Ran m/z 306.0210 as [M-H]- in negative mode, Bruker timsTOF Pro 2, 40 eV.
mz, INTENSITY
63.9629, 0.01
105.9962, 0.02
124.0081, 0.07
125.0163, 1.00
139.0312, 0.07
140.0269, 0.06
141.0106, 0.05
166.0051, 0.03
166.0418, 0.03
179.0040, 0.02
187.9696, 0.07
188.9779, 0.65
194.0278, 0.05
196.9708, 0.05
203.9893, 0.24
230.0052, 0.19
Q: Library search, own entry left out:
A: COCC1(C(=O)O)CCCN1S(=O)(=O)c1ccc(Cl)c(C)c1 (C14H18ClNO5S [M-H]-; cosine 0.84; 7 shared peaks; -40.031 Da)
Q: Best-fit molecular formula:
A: C11H14ClNO5S
Q: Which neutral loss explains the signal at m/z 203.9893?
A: C4H6O3
Q: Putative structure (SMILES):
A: COCC(NS(=O)(=O)c1ccc(Cl)c(C)c1)C(=O)O
